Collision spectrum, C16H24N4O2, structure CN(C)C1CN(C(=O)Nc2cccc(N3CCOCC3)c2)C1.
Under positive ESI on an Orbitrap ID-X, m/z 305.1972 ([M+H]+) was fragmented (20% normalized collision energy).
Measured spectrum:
58.0651 (40) [C3H8N+] 72.0807 (10) [C4H10N+] 84.0807 (10) [C5H10N+] 101.1073 (100) [C5H13N2+] 127.0866 (10) [C6H11N2O+] 205.0973 (17) [C11H13N2O2+] 305.1975 (6) [C16H25N4O2+]
